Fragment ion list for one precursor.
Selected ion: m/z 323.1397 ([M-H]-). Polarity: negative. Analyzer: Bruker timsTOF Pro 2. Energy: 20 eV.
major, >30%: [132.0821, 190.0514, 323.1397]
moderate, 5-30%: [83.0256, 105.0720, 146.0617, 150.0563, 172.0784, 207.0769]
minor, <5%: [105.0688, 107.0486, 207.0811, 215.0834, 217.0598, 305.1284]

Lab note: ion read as [M-H]-, so M = 323.1397 + 1.0073 = 324.1470 Da.
Formula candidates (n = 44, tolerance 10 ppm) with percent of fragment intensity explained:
C19H20N2O3 -1.3 ppm, 98%
C14H21ClN6O +1.4 ppm, 97%
C13H21N6O2P +1.9 ppm, 99%
C12H20N8OS -3.4 ppm, 97%
C12H17FN8O2 +3.5 ppm, 99%
Tie-break: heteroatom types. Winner C19H20N2O3 (-1.3 ppm, RDBE 11); runner-up C13H21N6O2P needs more element kinds.
What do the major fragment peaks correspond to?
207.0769 C10H11N2O3-, loss of C9H8
190.0514 C10H8NO3-, loss of C9H11N
172.0784 C11H10NO-, loss of C8H9NO2
132.0821 C9H10N-, loss of C10H9NO3
105.0720 C8H9-, loss of C11H10N2O3
Substructure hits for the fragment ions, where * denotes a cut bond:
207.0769 *NC(=O)CNC(=O)c1cccc(OC)c1
190.0514 *C(=O)CNC(=O)c1cccc(OC)c1
172.0784 *CC(=O)NCC1Cc2ccccc21
132.0821 *NCC1Cc2ccccc21
So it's COc1cccc(C(=O)NCC(=O)NCC2Cc3ccccc32)c1, which fits C19H20N2O3.
